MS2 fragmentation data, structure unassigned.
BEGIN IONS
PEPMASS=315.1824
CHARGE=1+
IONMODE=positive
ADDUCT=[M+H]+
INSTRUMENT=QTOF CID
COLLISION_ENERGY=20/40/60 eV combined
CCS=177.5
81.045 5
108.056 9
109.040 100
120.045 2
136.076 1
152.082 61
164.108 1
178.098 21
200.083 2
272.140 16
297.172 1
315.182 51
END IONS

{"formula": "C17H22N4O2", "rdbe": "9", "groups": "amide; aniline nitrogen; benzene ring; piperazine; imidazole", "smiles": "C1CN(C(=O)c2cn(C)cn2)CCN1c1ccccc1OCC"}
